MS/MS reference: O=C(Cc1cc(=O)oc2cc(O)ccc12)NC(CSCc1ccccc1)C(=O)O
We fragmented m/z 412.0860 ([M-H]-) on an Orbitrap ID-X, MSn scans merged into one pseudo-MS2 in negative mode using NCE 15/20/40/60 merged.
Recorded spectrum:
Peak m/z	I(rel)
201.018	999
175.039	703
145.029	330
133.029	235
123.027	200
244.060	153
129.034	109
65.003	99
173.024	98
89.039	92
147.045	89
157.029	85
